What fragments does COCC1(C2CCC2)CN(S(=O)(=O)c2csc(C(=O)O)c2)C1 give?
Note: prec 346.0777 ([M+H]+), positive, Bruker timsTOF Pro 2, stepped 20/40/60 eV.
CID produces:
190.947 [1.00] "C5H3O4S2+"
346.078 [0.67] "C14H20NO5S2+"
95.086 [0.55] "C7H11+"
219.973 [0.35] "C6H6NO4S2+"
126.986 [0.25] "C5H3O2S+"
233.990 [0.19] "C7H8NO4S2+"
142.981 [0.19] "C5H3O3S+"
82.995 [0.17] "C4H3S+"
79.054 [0.14] "C6H7+"
314.051 [0.14] "C13H16NO4S2+"
107.086 [0.13] "C8H11+"
122.097 [0.12] "C8H12N+"
67.055 [0.11] "C5H7+"
124.113 [0.10] "C8H14N+"
192.944 [0.09]
91.055 [0.09] "C7H7+"
76.952 [0.09]
93.071 [0.08] "C7H9+"
Collision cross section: 175.7
